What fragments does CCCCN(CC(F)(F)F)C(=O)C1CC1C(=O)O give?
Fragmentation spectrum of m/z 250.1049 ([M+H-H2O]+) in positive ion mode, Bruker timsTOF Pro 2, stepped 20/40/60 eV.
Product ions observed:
strong (>30%): 174.0366 [C7H6F2NO2+] 194.0429 [C7H7F3NO2+] 250.1055 [C11H15F3NO2+]
medium (5-30%): 96.0449 [C5H6NO+] 98.0406 106.0103 [C3H2F2NO+] 126.0164 [C3H3F3NO+] 138.0530 [C5H7F3N+] 146.0416 [C6H6F2NO+] 166.0484 [C6H7F3NO+]
weak (<5%): 110.0217 [C3H3F3N+] 118.0467 [C5H6F2N+]
Ion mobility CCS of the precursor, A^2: 148.6
